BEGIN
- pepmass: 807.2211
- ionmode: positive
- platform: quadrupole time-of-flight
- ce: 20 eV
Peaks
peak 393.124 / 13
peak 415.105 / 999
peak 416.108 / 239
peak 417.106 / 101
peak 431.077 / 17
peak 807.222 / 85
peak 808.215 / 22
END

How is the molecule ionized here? [2M+Na]+. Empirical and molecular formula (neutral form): C17H20N4O5S.
